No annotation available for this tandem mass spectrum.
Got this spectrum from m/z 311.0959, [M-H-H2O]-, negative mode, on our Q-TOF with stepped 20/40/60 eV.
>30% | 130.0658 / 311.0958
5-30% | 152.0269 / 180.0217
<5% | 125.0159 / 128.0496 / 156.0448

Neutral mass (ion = [M-H-H2O]-): 311.0959 + 19.0178 = 330.1137 Da.
Mass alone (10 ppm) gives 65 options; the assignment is C18H19ClN2O2, error +0.7 ppm, RDBE 10.
What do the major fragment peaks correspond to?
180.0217 C9H7ClNO-, loss of C9H9N
152.0269 C8H7ClN-, loss of C10H9NO
130.0658 C9H8N-, loss of C9H8ClNO
128.0496 C9H6N-, loss of C9H10ClNO
Spectrum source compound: c1ccc2c(c1)C(NC(=O)NCc1ccc(Cl)c(C)c1)C(O)C2, C18H19ClN2O2.
